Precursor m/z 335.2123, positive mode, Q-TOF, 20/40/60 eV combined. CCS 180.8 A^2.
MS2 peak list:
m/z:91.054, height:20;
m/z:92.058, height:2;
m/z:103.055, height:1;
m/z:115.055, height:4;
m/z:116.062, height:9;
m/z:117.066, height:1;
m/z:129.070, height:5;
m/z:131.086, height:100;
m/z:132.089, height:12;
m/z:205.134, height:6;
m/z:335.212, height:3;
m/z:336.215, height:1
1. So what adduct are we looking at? [M+H]+
2. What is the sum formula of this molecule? C22H26N2O
3. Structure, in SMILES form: O=C1CC(CNCc2ccc3c(c2)CCC3)CN1Cc1ccccc1
